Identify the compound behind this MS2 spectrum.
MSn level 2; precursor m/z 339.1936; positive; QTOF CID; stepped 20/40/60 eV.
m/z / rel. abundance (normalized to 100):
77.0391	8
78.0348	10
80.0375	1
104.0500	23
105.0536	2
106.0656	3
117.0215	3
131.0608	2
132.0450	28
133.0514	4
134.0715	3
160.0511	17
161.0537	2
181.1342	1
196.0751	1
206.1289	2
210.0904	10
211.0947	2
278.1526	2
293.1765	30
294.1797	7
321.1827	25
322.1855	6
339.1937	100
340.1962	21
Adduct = [M+H]+
Formula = C18H22N6O
Smiles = Cn1nnc2ccc(C(=O)Nc3cc(CC4CCCCC4)n[nH]3)cc21
